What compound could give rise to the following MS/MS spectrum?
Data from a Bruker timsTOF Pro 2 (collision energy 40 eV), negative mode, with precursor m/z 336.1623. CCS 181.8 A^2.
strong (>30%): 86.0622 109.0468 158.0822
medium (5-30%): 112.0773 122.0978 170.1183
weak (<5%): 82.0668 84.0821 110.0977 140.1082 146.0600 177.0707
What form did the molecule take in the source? [M-H]-. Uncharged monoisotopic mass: 337.1689. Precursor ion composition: C18H23FNO4-. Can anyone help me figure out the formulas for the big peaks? 170.1183 C9H16NO2-; 158.0822 C7H12NO3-; 122.0978 C8H12N-; 112.0773 C6H10NO-; 109.0468 C7H6F-; 86.0622 C4H8NO-; 84.0821 C5H10N-; 82.0668 C5H8N-. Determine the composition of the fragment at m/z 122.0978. C8H12N-. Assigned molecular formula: C18H24FNO4. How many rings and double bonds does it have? 7. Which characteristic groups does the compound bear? carboxylic acid, amide, benzene ring, aryl fluoride. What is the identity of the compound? 2-[4-(2-fluorophenyl)-2-methyl-N-(oxan-4-yl)butanamido]acetic acid. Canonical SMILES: CC(CCc1ccccc1F)C(=O)N(CC(=O)O)C1CCOCC1.
